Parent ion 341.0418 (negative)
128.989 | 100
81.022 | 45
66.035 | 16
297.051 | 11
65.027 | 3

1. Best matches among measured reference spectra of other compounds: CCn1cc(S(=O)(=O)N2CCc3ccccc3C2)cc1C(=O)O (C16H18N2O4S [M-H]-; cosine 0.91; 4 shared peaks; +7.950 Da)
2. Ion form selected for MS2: [M-H]-
3. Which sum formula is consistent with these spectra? C14H12F2N2O4S
4. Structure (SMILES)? O=C(O)c1cc(S(=O)(=O)N2Cc3ccccc3C(F)(F)C2)c[nH]1
5. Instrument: Bruker timsTOF Pro 2
6. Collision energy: 40 eV
7. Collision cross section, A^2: 253.2
